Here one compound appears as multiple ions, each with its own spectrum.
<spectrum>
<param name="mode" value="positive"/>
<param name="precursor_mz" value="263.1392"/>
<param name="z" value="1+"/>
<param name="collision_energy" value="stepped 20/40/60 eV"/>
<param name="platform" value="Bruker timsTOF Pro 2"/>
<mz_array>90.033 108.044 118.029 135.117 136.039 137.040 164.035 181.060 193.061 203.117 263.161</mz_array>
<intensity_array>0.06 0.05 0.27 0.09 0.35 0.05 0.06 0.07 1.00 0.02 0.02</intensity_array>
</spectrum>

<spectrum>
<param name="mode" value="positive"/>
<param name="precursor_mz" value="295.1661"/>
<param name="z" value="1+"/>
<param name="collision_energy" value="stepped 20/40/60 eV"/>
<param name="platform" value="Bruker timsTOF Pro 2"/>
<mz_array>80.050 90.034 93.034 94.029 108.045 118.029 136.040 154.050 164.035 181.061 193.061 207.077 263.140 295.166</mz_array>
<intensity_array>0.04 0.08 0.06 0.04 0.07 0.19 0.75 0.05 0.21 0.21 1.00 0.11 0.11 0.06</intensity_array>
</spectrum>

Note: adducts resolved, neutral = 294.1581 from 263.1392 as [M+H-CH3OH]+, 294.1588 from 295.1661 as [M+H]+.
- From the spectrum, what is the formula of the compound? C15H22N2O4
- Dominant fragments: from the [M+H-CH3OH]+ precursor, 193.061 C9H9N2O3+, 181.060 C8H9N2O3+, 164.035 C8H6NO3+, 136.039 C7H6NO2+, 118.029 C7H4NO+
- State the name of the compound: 6-[(2-methoxy-3,3-dimethylbutyl)carbamoyl]-2-methylpyridine-3-carboxylic acid
- Any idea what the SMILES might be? COC(CNC(=O)c1ccc(C(=O)O)c(C)n1)C(C)(C)C
